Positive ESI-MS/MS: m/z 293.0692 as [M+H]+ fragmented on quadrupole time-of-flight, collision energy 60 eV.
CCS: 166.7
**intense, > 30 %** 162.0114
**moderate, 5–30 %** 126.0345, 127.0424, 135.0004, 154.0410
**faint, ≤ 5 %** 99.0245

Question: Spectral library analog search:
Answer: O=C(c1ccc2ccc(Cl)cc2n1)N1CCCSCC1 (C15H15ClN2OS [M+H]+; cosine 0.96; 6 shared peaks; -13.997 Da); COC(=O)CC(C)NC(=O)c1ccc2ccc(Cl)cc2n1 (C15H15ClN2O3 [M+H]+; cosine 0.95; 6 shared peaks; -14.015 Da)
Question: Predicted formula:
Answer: C14H13ClN2O3
Question: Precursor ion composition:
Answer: C14H14ClN2O3+
Question: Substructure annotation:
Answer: carboxylic acid; amide; benzene ring; pyridine; aryl chloride
Question: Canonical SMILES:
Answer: Clc1ccc2ccc(C(=O)NCC(C)C(=O)O)nc2c1
